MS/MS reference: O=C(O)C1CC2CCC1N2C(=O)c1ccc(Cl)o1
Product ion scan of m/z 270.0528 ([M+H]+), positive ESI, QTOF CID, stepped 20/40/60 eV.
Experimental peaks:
strong (>30%): 128.9746 146.0012
medium (5-30%): 72.9847 224.0479 252.0427 270.0533
weak (<5%): 77.0390 79.0547 100.9795 107.0498 150.0559 208.0532
Collision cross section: 153.0
